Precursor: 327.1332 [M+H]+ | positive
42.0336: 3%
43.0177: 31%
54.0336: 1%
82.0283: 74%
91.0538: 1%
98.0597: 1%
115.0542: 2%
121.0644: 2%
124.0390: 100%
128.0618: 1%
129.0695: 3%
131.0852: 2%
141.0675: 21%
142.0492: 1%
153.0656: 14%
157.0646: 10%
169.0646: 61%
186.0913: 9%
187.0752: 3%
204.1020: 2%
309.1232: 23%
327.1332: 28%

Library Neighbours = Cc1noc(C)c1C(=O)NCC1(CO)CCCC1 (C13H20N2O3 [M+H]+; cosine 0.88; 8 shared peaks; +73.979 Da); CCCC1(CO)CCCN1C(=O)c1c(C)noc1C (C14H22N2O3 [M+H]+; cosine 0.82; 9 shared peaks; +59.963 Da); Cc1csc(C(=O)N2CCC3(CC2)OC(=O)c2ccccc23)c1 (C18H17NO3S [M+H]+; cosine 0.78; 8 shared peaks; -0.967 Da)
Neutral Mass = 326.1267
Candidate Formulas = C15H22ClF3O2 (-0.4 ppm), C13H19ClN6O2 (+0.4 ppm), C18H18N2O4 (-2.2 ppm), C8H20Cl2N10 (+3.0 ppm), C18H21ClF2O (+3.1 ppm); 27 CHNOPSFCl formulas within 5 ppm
Formula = C18H18N2O4
Smiles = Cc1noc(C)c1C(=O)N1CCC2(CC1)OC(=O)c1ccccc12
Instrument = Orbitrap ID-X
Collision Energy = stepped or merged NCE 20/30/60
